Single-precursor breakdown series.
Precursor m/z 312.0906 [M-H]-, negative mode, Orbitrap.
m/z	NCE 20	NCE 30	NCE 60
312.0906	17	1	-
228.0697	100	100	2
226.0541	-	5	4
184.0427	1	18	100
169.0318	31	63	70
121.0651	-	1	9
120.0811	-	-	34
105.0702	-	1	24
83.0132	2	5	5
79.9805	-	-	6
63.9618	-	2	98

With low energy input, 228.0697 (C10H14NO3S-) is the prominent product ion; with high energy input, 184.0427 (C8H10NO2S-) is.
Q: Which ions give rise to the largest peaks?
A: 228.0697 C10H14NO3S-, 184.0427 C8H10NO2S-, 169.0318 C8H9O2S-, 105.0702 C8H9-, 63.9618 O2S-
Q: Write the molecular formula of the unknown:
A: C14H19NO5S
Q: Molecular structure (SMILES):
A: Cc1ccc(S(=O)(=O)N2CCOC(CC(=O)O)C2)cc1C
